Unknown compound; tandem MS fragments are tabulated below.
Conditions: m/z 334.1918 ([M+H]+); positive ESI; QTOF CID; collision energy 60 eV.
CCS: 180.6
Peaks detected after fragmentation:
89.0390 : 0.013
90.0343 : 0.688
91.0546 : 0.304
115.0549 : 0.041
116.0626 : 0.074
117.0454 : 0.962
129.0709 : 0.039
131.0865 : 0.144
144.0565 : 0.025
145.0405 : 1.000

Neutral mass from [M+H]+: 334.1918 - 1.0073 = 333.1845 Da.
With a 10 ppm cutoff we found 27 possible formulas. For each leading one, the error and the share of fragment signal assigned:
C21H23N3O +1.2 ppm, 100%
C18H24FN3O2 -2.2 ppm, 100%
C14H20FN9 +5.9 ppm, 70%
C18H27N3OS -8.9 ppm, 100%
Candidate C21H23N3O preferred (+1.2 ppm, RDBE 12); candidates such as C18H24FN3O2 achieve the same coverage only with more heteroatom kinds.
Explaining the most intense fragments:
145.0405 C8H5N2O+, loss of C13H19N
131.0865 C10H11+, loss of C11H13N3O
129.0709 C10H9+, loss of C11H15N3O
117.0454 C7H5N2+, loss of C14H19NO
116.0626 C9H8+, loss of C12H16N3O
115.0549 C9H7+, loss of C12H17N3O
91.0546 C7H7+, loss of C14H17N3O; benzyl/tropylium
These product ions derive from CCCN(C(=O)c1cccc2cn[nH]c12)C1CCc2ccccc2C1, molecular formula C21H23N3O.
